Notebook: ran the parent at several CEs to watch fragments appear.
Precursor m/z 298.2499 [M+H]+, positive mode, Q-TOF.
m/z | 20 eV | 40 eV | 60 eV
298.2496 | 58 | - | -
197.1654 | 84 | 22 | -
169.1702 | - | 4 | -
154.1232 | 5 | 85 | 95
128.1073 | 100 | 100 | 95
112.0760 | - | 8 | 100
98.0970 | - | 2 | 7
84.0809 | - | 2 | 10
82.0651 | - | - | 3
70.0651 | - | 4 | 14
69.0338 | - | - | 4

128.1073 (C7H14NO+) dominates at low energy and 112.0760 (C6H10NO+) at high energy.
Question: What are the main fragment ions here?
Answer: 197.1654 C11H21N2O+, 154.1232 C9H16NO+, 128.1073 C7H14NO+, 112.0760 C6H10NO+, 70.0651 C4H8N+
Question: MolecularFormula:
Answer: C16H31N3O2
Question: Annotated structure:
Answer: O1CCN(CCN2CCN(CCC)C(=O)C2(C)C)C(C)C1
